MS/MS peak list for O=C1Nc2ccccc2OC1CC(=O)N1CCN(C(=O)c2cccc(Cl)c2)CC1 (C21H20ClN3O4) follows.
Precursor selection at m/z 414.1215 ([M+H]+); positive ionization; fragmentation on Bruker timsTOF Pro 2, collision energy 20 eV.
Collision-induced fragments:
120.044 21 / 138.995 34 / 148.040 60 / 190.050 526 / 225.079 1000 / 414.122 627
CCS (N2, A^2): 198.7
